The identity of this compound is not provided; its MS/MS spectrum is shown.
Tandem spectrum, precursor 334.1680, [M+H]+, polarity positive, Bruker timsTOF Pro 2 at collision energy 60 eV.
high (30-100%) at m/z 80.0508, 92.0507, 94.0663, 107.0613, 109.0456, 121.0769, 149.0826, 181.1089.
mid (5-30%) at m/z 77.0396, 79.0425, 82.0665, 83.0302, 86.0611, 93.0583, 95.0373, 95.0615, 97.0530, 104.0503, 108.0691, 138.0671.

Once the [M+H]+ adduct is accounted for, M = 334.1680 - 1.0073 = 333.1607 Da.
How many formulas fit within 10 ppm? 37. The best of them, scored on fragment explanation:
C13H21F2N5O3 -1.6 ppm, 100%
C16H20FN5O2 +1.9 ppm, 100%
C14H25FN3O3P -3.1 ppm, 100%
Tie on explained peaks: C16H20FN5O2 vs C13H21F2N5O3. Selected C16H20FN5O2 at +1.9 ppm, RDBE 9.
The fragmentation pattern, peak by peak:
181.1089 C8H13N4O+, loss of C8H8FNO
149.0826 C7H9N4+, loss of C9H12FNO2
109.0456 C7H6F+, loss of C9H15N5O2; fluorobenzyl
86.0611 C4H8NO+, loss of C12H13FN4O
82.0665 C5H8N+, loss of C11H13FN4O2
Interpreted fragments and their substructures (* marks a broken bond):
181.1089 *CN1CC(OC)C(c2c[nH]nn2)C1
149.0826 *CN1CC(*)C(c2c[nH]nn2)C1
109.0456 *Cc1ccccc1F
The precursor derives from N-[(2-fluorophenyl)methyl]-2-[(3S,4S)-3-methoxy-4-(1H-1,2,3-triazol-4-yl)pyrrolidin-1-yl]acetamide (C16H20FN5O2), SMILES c1(F)ccccc1CNC(=O)CN1CC(OC)C(c2c[nH]nn2)C1.
